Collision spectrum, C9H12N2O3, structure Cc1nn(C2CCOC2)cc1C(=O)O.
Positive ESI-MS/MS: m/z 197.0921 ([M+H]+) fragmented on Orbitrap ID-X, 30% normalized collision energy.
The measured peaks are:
S [>30%]	43.0542; 71.0490; 127.0501; 197.0921
M [5-30%]	41.0385; 83.0602; 167.0815
W [<5%]	106.9998; 109.0396; 179.0816
